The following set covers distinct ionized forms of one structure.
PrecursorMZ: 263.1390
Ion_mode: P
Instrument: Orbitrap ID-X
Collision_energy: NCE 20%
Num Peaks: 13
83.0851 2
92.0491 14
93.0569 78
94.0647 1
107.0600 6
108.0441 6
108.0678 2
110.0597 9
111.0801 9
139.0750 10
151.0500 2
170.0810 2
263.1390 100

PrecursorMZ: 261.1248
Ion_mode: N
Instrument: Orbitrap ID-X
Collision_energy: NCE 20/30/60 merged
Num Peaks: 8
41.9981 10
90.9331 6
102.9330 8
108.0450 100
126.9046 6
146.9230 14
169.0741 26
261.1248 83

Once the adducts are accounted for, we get 262.1317 from 263.1390 as [M+H]+; 262.1321 from 261.1248 as [M-H]-.
1. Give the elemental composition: C14H18N2O3
2. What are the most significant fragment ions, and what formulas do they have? from the [M+H]+ precursor, 139.0750 C8H11O2+; 111.0801 C7H11O+; 110.0597 C6H8NO+; 93.0569 C6H7N+; 92.0491 C6H6N+
3. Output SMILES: O=C(NOCc1cccnc1)C12CCCC1OCC2
